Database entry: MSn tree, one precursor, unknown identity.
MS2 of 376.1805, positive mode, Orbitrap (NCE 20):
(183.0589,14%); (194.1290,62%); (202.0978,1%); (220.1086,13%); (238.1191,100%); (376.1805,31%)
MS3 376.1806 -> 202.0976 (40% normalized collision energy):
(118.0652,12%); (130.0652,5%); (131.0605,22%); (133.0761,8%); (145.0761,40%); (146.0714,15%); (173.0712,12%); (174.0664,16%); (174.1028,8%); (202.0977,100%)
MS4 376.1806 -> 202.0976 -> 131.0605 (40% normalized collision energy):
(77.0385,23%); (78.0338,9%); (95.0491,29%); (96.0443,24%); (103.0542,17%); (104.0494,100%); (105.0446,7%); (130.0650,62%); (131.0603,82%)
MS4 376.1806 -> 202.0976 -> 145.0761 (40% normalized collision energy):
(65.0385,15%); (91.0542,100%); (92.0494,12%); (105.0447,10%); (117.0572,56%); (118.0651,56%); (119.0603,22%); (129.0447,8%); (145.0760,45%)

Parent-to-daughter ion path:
C18H26N5O2S+ -(C7H14N2OS)-> C11H12N3O+ -(C3H5NO)-> C8H7N2+
C18H26N5O2S+ -(C7H14N2OS)-> C11H12N3O+ -(C2H3NO)-> C9H9N2+
1. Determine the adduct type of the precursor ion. [M+H]+
2. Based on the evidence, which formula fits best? C18H25N5O2S
3. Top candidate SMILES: CC(=O)NCC1CCn2ncc(C(=O)Nc3ncc(C(C)(C)C)s3)c2C1
